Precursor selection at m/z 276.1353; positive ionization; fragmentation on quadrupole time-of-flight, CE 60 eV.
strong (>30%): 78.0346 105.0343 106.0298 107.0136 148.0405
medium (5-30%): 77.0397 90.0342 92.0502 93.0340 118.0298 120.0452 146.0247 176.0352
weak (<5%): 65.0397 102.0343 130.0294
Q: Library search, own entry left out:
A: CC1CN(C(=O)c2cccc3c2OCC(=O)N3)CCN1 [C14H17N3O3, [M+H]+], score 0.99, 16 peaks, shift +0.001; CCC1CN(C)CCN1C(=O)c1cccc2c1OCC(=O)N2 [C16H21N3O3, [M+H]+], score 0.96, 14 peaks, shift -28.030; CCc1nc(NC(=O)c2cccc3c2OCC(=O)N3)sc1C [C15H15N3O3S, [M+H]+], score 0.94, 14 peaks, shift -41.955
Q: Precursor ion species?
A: [M+H]+
Q: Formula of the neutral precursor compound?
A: C14H17N3O3
Q: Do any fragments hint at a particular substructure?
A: 105.0343 = benzoyl; 77.0397 = phenyl
Q: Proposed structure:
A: O=C1COc2c(cccc2C(=O)N2CCNCC2C)N1
